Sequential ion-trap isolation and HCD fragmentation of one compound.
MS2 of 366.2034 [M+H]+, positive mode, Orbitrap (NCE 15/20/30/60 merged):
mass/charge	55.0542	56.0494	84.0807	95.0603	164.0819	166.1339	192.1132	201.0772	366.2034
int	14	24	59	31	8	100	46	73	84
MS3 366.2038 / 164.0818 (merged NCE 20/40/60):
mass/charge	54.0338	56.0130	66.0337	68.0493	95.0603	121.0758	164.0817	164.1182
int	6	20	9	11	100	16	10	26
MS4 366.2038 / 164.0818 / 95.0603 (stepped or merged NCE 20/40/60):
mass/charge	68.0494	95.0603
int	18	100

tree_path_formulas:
C19H24N7O+, minus C11H14N4 gives C8H10N3O+, minus C3H3NO gives C5H7N2+
formula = C19H23N7O
smiles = Cc1[nH]ncc1C1CCN(C(=O)Nc2cccc(-c3ncn(C)n3)c2)CC1
